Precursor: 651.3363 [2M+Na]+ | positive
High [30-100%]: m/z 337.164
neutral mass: 314.1743
formula: C17H22N4O2
rdbe: 9
instrument: Bruker timsTOF Pro 2
collision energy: 40 eV
ccs: 246.0
